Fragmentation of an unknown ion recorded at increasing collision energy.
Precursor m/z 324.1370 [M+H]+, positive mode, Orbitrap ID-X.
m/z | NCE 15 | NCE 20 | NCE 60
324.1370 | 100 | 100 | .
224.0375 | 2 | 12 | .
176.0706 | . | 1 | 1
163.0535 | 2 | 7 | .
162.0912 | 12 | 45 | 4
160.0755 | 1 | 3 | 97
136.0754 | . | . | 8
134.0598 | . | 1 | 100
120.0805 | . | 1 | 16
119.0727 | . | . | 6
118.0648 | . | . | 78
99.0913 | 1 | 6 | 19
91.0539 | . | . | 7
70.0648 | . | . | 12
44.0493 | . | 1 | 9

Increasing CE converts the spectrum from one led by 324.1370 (C15H22N3O3S+) to one led by 134.0598 (C8H8NO+).
Fragments: 224.0375 C10H10NO3S+; 162.0912 C10H12NO+; 160.0755 C10H10NO+; 134.0598 C8H8NO+; 120.0805 C8H10N+; 118.0648 C8H8N+; 99.0913 C5H11N2+; 70.0648 C4H8N+
Formula: C15H21N3O3S
Smiles: CC(=O)N1CCc2cc(S(=O)(=O)N3CCCNCC3)ccc21
